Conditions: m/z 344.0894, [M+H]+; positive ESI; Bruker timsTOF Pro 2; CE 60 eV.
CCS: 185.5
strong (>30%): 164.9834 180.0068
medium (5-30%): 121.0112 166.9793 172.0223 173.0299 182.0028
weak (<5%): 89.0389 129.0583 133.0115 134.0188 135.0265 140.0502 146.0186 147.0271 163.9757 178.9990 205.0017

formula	C17H17N3OS2
smiles	c1cc(-c2csc(Cn3c(C)cc(C)nc3=O)n2)ccc1SC
name	4,6-dimethyl-1-({4-[4-(methylsulfanyl)phenyl]-1,3-thiazol-2-yl}methyl)-1,2-dihydropyrimidin-2-one
